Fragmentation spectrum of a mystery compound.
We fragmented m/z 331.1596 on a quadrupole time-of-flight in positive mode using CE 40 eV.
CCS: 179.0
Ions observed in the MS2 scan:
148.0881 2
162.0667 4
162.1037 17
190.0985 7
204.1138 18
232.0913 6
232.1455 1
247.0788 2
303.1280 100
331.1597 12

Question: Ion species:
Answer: [M+H]+
Question: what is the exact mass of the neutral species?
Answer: 330.1514
Question: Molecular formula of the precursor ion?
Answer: C17H23N4OS+
Question: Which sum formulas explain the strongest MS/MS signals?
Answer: 303.1280 C15H19N4OS+; 204.1138 C11H14N3O+; 190.0985 C10H12N3O+; 162.1037 C9H12N3+; 162.0667 C8H8N3O+
Question: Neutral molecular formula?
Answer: C17H22N4OS
Question: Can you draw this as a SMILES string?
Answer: Cc1cc(N2CCOC(c3nc(C)cs3)C2)nc(C2CCC2)n1
Question: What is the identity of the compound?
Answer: 4-(2-cyclobutyl-6-methylpyrimidin-4-yl)-2-(4-methyl-1,3-thiazol-2-yl)morpholine
